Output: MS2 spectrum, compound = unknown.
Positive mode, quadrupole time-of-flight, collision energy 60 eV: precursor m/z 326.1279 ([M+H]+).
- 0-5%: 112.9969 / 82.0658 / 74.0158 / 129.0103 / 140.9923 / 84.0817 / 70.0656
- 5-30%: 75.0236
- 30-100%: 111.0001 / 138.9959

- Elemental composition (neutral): C15H20ClN3O3
- Please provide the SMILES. CN(CC(N)=O)CC1CN(C(=O)c2cccc(Cl)c2)CCO1
